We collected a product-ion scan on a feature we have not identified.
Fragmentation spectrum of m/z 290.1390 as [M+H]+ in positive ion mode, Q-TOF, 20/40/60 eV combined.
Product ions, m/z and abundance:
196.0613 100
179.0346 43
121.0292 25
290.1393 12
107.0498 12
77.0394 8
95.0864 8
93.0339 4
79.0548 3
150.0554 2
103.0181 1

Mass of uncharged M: 289.1314. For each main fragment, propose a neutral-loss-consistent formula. 196.0613 C9H10NO4+; 179.0346 C9H7O4+; 121.0292 C7H5O2+. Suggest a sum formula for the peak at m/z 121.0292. C7H5O2+. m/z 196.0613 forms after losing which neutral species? C7H10. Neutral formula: C16H19NO4. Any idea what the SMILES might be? CC1(NC(=O)c2ccc(OCC(=O)O)cc2)CC=CCC1.
